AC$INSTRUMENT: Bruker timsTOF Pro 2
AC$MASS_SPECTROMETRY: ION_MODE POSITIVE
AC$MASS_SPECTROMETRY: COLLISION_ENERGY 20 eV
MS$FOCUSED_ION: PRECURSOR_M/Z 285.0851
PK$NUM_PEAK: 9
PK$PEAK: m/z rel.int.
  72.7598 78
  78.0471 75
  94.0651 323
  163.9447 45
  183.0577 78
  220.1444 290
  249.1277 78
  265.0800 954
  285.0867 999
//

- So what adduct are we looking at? [M+H]+
- From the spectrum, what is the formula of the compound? C13H11F3N2O2
- RDBE: 8
- Proposed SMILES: Cn1ccc(Cn2cc(C(F)(F)F)ccc2=O)cc1=O
